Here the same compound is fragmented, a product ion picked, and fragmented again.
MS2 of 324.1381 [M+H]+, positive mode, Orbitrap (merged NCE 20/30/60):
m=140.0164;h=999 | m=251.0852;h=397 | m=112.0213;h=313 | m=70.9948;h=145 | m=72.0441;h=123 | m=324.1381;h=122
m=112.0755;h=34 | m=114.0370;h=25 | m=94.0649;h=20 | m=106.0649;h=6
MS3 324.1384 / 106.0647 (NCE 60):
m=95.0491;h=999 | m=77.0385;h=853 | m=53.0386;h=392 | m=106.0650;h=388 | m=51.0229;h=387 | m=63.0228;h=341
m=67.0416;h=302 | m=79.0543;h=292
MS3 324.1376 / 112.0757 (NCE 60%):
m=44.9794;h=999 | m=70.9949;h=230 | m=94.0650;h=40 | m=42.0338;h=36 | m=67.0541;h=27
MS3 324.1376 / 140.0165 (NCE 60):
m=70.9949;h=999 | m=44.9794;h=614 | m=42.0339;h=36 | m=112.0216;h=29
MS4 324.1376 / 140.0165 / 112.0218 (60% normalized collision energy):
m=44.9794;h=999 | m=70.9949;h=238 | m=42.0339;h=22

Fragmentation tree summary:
C15H22N3O3S+, minus C8H14N2O3S gives C7H8N+
C15H22N3O3S+, minus C9H12N2O2S gives C6H10NO+
C15H22N3O3S+, minus C9H16N2O2 gives C6H6NOS+, minus CO gives C5H6NS+
1. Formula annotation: C15H21N3O3S
2. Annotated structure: Cc1nc(C)c(C(=O)N2C(C(=O)N(C)C)CC3OCCC32)s1
